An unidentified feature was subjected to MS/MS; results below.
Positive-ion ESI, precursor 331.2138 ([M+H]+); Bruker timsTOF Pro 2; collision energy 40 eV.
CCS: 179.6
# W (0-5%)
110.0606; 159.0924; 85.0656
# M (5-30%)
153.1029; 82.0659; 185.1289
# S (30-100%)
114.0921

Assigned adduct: [M+H]+. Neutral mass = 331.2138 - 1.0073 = 330.2065 Da.
Got 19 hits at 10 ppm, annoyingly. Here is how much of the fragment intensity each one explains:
C15H27FN4O3 -0.6 ppm, 100%
C16H31N2O3P -2.1 ppm, 99%
C17H31ClN2O2 -2.7 ppm, 99%
C18H26N4O2 +2.9 ppm, 100%
C11H23FN10O +7.5 ppm, 100%
Tied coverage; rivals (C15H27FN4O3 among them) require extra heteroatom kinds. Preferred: C18H26N4O2, +2.9 ppm, RDBE 8.
Main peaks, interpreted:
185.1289 C9H17N2O2+, loss of C9H10N2
153.1029 C8H13N2O+, loss of C10H14N2O
114.0921 C6H12NO+, loss of C12H15N3O
82.0659 C5H8N+, loss of C13H19N3O2
Structural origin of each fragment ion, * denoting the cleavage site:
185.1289 *CN1CCCC1(COC)C(=O)NC
114.0921 *N1CCCC1(*)COC
The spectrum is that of 2-(methoxymethyl)-N-methyl-1-[2-(1-methyl-1H-1,3-benzodiazol-2-yl)ethyl]pyrrolidine-2-carboxamide, C18H26N4O2, SMILES CNC(=O)C1(COC)CCCN1CCc1nc2ccccc2n1C.
Isomers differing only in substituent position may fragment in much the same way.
